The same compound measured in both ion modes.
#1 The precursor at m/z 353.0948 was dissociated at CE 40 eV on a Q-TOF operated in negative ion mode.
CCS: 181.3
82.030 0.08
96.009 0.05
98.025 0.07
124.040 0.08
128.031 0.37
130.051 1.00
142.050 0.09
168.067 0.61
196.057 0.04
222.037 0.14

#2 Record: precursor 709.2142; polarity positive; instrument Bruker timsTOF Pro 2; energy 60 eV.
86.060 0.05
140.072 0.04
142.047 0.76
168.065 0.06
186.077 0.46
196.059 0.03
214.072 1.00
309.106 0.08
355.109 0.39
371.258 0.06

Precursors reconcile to 354.1021 from 353.0948 as [M-H]-, 354.1035 from 709.2142 as [2M+H]+.
formula	C16H16F2N2O5
fragments	from the [M-H]- precursor, 222.037 C11H6F2NO2-; 168.067 C8H10NO3-; 142.050 C6H8NO3-; 130.051 C5H8NO3-; 128.031 C6H4F2N-
name	4-[1-(3,5-difluorophenyl)-5-oxopyrrolidine-3-carbonyl]morpholine-2-carboxylic acid
smiles	O=C(O)C1CN(C(=O)C2CC(=O)N(c3cc(F)cc(F)c3)C2)CCO1
